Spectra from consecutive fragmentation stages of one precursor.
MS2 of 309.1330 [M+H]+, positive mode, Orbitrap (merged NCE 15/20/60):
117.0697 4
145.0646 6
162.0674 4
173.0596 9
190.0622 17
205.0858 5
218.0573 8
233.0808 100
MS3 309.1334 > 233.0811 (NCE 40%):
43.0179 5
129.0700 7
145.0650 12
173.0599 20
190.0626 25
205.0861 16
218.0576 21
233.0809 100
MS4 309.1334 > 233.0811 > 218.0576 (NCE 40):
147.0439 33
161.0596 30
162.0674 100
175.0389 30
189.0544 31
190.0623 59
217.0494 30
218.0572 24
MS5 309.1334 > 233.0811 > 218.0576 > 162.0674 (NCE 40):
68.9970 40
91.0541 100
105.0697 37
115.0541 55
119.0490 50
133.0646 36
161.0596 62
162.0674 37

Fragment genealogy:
C16H21O6+ -(C3H8O2)-> C13H13O4+ -(CH3)-> C12H10O4+ -(C2O2)-> C10H10O2+
{"formula": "C16H20O6", "smiles": "COCCOCCc1c(C)c2cc(OC)c(O)cc2oc1=O"}
